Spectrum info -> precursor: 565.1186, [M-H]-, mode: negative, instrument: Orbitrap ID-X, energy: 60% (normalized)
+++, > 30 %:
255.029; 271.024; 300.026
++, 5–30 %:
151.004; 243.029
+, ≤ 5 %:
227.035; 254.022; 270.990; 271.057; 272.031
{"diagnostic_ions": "151.004 = flavonoid A-ring RDA ion (1,3A-)", "formula": "C25H26O15", "smiles": "O=c1c(OC2OC(CO)C(O)C2OC2OCC(O)C(O)C2O)c(-c2ccc(O)c(O)c2)oc2cc(O)cc(O)c12", "name": "Quercetin 3-xylosyl-(1->2)-alpha-L-arabinofuranoside"}
